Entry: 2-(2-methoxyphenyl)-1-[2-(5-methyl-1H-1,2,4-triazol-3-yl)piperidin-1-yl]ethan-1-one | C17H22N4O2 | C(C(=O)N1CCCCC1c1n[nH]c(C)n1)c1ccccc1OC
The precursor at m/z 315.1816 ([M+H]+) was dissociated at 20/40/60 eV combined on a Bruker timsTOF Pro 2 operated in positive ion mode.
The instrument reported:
moz = 84.0564 i = 25
moz = 84.0815 i = 22
moz = 91.0550 i = 21
moz = 121.0658 i = 16
moz = 150.1037 i = 5
moz = 167.1308 i = 100
moz = 315.1826 i = 17
